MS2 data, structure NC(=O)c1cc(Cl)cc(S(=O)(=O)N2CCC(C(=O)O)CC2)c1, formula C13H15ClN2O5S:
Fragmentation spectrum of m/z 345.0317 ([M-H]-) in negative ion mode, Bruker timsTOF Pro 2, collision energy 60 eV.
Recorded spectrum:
mass,relative abundance,Annotation
111.0009,34,C6H4Cl-
125.0018,3,
126.0121,11,C6H5ClN-
126.9955,4,
148.0441,6,C5H10NO2S-
154.0075,6,C7H5ClNO-
174.9631,100,C6H4ClO2S-
189.9735,43,C6H5ClNO2S-
